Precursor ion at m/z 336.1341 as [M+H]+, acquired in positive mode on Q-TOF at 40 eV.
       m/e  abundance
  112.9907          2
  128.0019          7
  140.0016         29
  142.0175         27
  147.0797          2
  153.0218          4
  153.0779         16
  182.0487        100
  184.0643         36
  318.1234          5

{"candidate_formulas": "C15H21F3NO2P (+1.9 ppm), C14H18ClN7O (+2.1 ppm), C14H17F4N3O2 (+3.4 ppm), C13H25ClF3NOS (-8.7 ppm); 59 CHNOPSFCl formulas within 10 ppm", "formula": "C14H18ClN7O", "rdbe": "9", "smiles": "CC(C)c1nnc(NC(=O)c2nc(N3CCCC3)ncc2Cl)[nH]1"}
